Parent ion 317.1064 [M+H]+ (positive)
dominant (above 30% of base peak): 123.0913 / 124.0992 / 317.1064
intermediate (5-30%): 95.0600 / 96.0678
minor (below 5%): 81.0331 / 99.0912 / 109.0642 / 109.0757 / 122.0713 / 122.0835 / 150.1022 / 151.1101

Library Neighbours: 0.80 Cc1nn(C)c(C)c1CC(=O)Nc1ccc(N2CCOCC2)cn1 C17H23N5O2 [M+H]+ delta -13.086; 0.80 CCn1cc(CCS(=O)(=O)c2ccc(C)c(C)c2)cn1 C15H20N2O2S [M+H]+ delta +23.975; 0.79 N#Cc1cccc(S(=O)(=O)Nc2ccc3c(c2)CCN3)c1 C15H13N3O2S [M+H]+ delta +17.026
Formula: C15H16N4O2S
Smiles: CCn1cnc2c1CN(S(=O)(=O)c1ccc(C#N)cc1)CC2
Name: 4-({3-ETHYL-3H,4H,5H,6H,7H-IMIDAZO[4,5-C]PYRIDIN-5-YL}SULFONYL)BENZONITRILE
Instrument: Orbitrap ID-X
Collision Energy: NCE 20/45/60 merged
